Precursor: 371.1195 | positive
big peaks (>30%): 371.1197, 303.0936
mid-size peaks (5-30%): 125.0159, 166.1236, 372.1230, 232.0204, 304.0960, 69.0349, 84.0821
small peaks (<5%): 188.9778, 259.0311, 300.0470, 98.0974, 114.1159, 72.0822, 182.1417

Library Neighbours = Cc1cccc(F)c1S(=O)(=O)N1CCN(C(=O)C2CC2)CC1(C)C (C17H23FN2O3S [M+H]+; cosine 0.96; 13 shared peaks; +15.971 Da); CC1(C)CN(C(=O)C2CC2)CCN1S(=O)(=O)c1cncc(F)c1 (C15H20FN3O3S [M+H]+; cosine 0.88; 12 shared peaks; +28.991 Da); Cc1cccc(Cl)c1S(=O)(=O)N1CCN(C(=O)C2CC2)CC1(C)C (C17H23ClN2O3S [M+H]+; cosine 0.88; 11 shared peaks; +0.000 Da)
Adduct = [M+H]+
Formula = C17H23ClN2O3S
Fragments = 303.0936 C13H20ClN2O2S+, 166.1236 C10H16NO+, 125.0159 C7H6Cl+
Diagnostic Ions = 125.0159 = chlorobenzyl
Smiles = Cc1c(Cl)cccc1S(=O)(=O)N1CCN(C(=O)C2CC2)CC1(C)C
Instrument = Bruker timsTOF Pro 2
Collision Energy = 20/40/60 eV combined
Ccs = 180.6
